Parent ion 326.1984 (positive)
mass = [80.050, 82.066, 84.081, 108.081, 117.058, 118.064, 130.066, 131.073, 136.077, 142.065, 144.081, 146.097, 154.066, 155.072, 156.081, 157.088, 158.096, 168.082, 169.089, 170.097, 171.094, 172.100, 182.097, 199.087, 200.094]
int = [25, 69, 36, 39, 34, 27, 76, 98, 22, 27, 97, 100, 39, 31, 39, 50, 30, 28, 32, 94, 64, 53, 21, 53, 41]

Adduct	[M+H]+
Candidate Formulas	C16H28N3O2P (-2.4 ppm), C18H23N5O (+2.7 ppm), C14H31NO5S (-3.6 ppm), C13H29FN3O3P (-5.9 ppm), C16H33Cl2NO (-8.6 ppm); 21 CHNOPSFCl formulas within 10 ppm
Formula	C18H23N5O
Fragments	200.094 C10H10N5+; 144.081 C10H10N+; 131.073 C9H9N+; 130.066 C9H8N+; 118.064 C8H8N+; 117.058 C8H7N+; 84.081 C5H10N+; 82.066 C5H8N+
Diagnostic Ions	84.081 = tetrahydropyridinium (piperidine type)
Name	4-methyl-1-[5-methyl-1-(piperidin-4-yl)-1H-1,2,3-triazole-4-carbonyl]-2,3-dihydro-1H-indole
Smiles	Cc1cccc2c1CCN2C(=O)c1nnn(C2CCNCC2)c1C
Instrument	Bruker timsTOF Pro 2
Collision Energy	60 eV
Ccs	190.8
